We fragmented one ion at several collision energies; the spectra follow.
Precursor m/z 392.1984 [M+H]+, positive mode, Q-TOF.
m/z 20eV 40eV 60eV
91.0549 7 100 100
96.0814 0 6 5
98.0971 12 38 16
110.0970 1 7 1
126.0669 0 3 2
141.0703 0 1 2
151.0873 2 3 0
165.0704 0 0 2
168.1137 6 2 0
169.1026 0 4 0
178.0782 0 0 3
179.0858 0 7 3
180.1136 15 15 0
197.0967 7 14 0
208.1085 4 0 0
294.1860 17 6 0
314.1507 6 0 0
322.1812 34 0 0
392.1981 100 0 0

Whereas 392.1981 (C23H26N3O3+) is the most intense fragment under gentle conditions, 91.0549 (C7H7+) prevails under harsh ones.
1. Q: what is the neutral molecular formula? C23H25N3O3
2. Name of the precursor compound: 2-(2-benzylphenoxy)-1-[2-(1,2,4-oxadiazol-3-yl)azepan-1-yl]ethan-1-one
3. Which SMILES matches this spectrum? c1(OCC(=O)N2CCCCCC2c2ncon2)ccccc1Cc1ccccc1
